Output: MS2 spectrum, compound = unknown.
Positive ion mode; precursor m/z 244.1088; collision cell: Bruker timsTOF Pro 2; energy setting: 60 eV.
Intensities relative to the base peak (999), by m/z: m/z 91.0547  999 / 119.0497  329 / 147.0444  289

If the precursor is [M+H]+, then M = 244.1088 - 1.0073 = 243.1015 Da.
Accurate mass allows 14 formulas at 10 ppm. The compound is C13H13N3O2 (+3.1 ppm, 9 rings plus double bonds).
Fragments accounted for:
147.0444 C9H7O2+, loss of C4H7N3
119.0497 C8H7O+, loss of C5H7N3O
91.0547 C7H7+, loss of C6H7N3O2; benzyl/tropylium
These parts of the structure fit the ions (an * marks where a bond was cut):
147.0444 *C(=O)c1ccc2c(c1)CCO2
119.0497 *c1ccc2c(c1)CCO2
Annotation: Cn1cc(NC(=O)c2ccc3c(c2)CCO3)cn1, C13H13N3O2
